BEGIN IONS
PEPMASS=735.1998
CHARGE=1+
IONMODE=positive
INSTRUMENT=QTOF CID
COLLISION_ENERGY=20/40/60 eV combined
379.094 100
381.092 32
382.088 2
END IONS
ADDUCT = [2M+Na]+
NEUTRAL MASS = 356.1040
FORMULA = C18H17ClN4O2
